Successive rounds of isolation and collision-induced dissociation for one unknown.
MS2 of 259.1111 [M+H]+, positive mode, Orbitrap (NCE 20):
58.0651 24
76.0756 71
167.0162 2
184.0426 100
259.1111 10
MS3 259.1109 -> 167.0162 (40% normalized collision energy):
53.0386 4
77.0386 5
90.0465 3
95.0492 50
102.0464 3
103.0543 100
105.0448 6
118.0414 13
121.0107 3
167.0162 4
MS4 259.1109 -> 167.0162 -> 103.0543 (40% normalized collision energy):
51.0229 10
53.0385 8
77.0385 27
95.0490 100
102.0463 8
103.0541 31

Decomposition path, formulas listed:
C11H19N2O3S+ -(C3H12N2O)-> C8H7O2S+ -(O2S)-> C8H7+
What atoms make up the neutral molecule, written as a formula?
C11H18N2O3S
2D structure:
CC(O)CNC(C)c1cccc(S(N)(=O)=O)c1
